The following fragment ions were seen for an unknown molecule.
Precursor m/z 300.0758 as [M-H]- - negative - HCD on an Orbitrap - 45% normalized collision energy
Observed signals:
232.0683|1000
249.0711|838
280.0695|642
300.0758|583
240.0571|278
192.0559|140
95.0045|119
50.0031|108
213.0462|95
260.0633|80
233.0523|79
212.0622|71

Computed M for [M-H]-: 300.0758 + 1.0073 = 301.0831
Note: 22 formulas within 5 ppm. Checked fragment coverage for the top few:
C9H18F2N3O2PS +1.8 ppm, 43%
C13H11F4N3O -2.5 ppm, 81%
C8H17F2N5OS2 -3.9 ppm, 51%
Record: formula C13H11F4N3O; mass accuracy -2.5 ppm; RDBE 8; chosen by fragment support.
Peak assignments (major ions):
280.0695 C13H9F3N3O-, loss of hydrogen fluoride (FH)
260.0633 C13H8F2N3O-, loss of F2H2
249.0711 C12H9F2N3O-, loss of CHF2
240.0571 C13H7FN3O-, loss of F3H3
233.0523 C12H7F2N2O-, loss of CH3F2N
232.0683 C12H8F2N3-, loss of CH2F2O
213.0462 C12H6FN2O-, loss of CH4F3N
212.0622 C12H7FN3-, loss of CH3F3O
192.0559 C12H6N3-, loss of CH4F4O
Everything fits Cc1nc(Nc2ccc(OC(F)F)cc2)cc(C(F)F)n1, a C13H11F4N3O molecule.
